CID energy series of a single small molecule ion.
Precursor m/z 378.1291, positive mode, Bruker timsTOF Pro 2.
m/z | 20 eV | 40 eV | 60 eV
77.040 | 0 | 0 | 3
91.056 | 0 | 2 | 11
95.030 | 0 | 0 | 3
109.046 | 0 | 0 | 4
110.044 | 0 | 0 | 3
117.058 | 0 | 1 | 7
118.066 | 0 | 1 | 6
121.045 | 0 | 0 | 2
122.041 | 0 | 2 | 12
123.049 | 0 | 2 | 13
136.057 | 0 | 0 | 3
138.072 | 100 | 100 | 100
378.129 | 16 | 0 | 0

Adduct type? [M+H]+
Peak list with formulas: 138.072 C8H9FN+; 122.041 C7H5FN+
Deduce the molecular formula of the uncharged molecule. C18H20FN3O3S
SMILES: CC1Cc2cc(S(N)(=O)=O)ccc2N1C(=O)CN(C)c1ccccc1F
